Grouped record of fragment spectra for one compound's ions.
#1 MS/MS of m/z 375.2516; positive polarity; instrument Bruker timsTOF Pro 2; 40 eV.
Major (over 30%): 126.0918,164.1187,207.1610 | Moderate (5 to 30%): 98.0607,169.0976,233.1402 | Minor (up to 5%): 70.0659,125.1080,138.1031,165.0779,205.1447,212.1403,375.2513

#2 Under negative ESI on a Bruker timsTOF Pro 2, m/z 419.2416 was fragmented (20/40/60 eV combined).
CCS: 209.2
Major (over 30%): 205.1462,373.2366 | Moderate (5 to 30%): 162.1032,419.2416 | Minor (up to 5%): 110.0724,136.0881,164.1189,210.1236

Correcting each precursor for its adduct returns 374.2443 from 375.2516 as [M+H]+, 374.2434 from 419.2416 as [M+HCOO]-.
From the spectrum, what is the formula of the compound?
C19H30N6O2
Can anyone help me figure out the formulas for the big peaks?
from the [M+HCOO]- precursor, 373.2366 C19H29N6O2-; 210.1236 C10H16N3O2-; 205.1462 C11H17N4-; 164.1189 C9H14N3-; 162.1032 C9H12N3-
Report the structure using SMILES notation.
C(CCNC(=O)N1CCn2c(C3CCCC3)nnc2C1C)N1CCCC1=O
